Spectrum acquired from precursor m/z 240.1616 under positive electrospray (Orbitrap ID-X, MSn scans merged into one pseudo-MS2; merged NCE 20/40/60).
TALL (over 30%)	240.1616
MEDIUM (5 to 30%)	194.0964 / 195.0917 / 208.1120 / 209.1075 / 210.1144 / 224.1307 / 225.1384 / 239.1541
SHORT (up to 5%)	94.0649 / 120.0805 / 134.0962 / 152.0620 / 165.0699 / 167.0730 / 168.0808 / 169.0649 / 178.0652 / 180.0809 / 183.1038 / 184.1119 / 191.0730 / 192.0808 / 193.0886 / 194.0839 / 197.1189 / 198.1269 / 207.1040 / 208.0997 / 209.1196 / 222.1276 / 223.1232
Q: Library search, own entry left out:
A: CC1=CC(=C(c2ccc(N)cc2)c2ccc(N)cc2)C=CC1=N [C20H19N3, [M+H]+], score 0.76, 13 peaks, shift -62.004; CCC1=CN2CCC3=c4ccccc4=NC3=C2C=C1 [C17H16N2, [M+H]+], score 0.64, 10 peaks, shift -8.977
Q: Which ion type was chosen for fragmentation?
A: [M]+
Q: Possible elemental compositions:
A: C6H18F2N8 (-0.4 ppm), C16H20N2 (-2.1 ppm)
Q: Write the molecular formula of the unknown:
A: C16H20N2
Q: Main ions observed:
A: 239.1541 C16H19N2+, 225.1384 C15H17N2+, 224.1307 C15H16N2+, 210.1144 C14H14N2+, 209.1075 C14H13N2+, 208.1120 C15H14N+, 194.0964 C14H12N+, 193.0886 C14H11N+
Q: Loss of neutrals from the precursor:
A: CH3 (a methyl radical) to 225.1384
Q: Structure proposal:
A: Cc1cc(-c2cc(C)c(N)c(C)c2)cc(C)c1N
Q: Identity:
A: 3,3',5,5'-Tetramethylbenzidine
